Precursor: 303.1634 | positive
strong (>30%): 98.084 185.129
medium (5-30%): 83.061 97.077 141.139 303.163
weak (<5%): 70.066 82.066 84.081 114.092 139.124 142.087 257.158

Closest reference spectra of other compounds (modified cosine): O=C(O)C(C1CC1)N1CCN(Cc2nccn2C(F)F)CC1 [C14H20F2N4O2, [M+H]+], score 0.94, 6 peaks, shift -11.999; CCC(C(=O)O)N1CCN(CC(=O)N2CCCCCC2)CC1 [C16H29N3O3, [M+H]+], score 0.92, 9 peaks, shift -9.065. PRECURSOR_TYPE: [M+H]+. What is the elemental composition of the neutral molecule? C13H20F2N4O2. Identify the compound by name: 2-(4-{[1-(difluoromethyl)-1H-imidazol-2-yl]methyl}piperazin-1-yl)butanoic acid. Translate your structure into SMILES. C(F)(F)n1ccnc1CN1CCN(C(CC)C(=O)O)CC1. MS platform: Bruker timsTOF Pro 2. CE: 20/40/60 eV combined. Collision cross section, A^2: 167.2.
